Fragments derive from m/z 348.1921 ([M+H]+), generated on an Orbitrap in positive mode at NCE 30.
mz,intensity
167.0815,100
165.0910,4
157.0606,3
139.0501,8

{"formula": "C18H25N3O4", "rdbe": "8", "smiles": "CCOc1nn(CC)cc1C(=O)NCCc1ccc(OC)c(OC)c1"}
